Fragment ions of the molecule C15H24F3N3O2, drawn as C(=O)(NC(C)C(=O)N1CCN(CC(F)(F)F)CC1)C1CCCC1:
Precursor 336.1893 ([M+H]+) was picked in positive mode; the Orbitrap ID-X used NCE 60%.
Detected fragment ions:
{69.0696; 100 C5H9+ | 44.0493; 81 C2H6N+ | 169.0948; 79 C6H12F3N2+ | 126.0524; 37 C4H7F3N+ | 97.0646; 11 C6H9O+ | 106.0461; 8 C4H6F2N+ | 167.0791; 6 C6H10F3N2+ | 56.0493; 3 C3H6N+ | 70.0649; 2 C4H8N+ | 168.1021; 2 C9H14NO2+ | 42.0337; 2 C2H4N+}
